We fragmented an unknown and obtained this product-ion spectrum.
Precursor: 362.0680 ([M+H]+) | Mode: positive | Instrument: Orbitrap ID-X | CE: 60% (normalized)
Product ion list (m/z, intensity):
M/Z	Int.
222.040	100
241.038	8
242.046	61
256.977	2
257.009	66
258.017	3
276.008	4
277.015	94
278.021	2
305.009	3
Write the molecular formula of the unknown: C15H12ClF4N3O
Translate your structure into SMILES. c1c(C(=O)NC2CC2)c(Cl)cc(F)c1-c1nc(C(F)(F)F)cn1C
